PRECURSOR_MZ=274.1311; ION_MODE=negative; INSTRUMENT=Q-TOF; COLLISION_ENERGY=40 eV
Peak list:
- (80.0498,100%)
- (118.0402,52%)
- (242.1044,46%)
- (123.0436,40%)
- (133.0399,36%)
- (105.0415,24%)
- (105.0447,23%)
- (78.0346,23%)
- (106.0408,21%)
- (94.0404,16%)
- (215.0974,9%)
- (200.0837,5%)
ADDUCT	[M-H]-
NEUTRAL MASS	275.1382
PRECURSOR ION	C13H16N5O2-
FRAGMENTS	242.1044 C12H12N5O-, 133.0399 C7H5N2O-, 118.0402 C6H4N3-, 105.0447 C6H5N2-, 80.0498 C5H6N-
NEUTRAL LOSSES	CH4O (methanol) to 242.1044
FORMULA	C13H17N5O2
RDBE	8
GROUPS	amide; methoxy; pyrrolidine
SMILES	COC1CN(C(=O)c2cccn2C)CC1c1c[nH]nn1
